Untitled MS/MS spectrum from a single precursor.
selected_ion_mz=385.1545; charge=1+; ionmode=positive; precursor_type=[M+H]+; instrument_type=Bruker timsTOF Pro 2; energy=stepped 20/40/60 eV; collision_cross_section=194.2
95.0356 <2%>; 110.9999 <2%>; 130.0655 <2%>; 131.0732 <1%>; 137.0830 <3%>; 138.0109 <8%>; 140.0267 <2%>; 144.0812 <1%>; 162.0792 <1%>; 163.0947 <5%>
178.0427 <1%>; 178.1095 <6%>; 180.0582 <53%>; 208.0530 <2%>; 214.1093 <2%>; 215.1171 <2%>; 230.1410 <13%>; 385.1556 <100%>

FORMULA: C19H21ClN6O
GROUPS: lactam, aniline nitrogen, benzene ring, pyrimidine, aryl chloride
SMILES: CC(C)c1cc(NC2CCCN(c3ccccc3Cl)C2=O)n2ncnc2n1
